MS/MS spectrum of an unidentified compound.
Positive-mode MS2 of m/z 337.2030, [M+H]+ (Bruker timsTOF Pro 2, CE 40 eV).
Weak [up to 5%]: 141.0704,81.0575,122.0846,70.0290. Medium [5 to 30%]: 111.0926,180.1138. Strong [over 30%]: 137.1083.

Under [M+H]+, neutral M equals 337.2030 - 1.0073 = 336.1957 Da.
25 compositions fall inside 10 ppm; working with C20H24N4O (+2.1 ppm; RDBE 11).
Fragments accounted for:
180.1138 C9H14N3O+, loss of C11H11N
141.0704 C11H9+, loss of C9H16N4O
137.1083 C8H13N2+, loss of C12H12N2O
111.0926 C6H11N2+, loss of C14H14N2O
Possible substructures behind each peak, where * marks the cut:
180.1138 *C(=O)NC(C)c1c(C)nn(C)c1C
141.0704 *Cc1ccc2ccccc2c1
137.1083 *C(C)c1c(C)nn(C)c1C
111.0926 *c1c(C)nn(C)c1C
Answer: C20H24N4O, Cc1nn(C)c(C)c1C(C)NC(=O)NCc1ccc2ccccc2c1
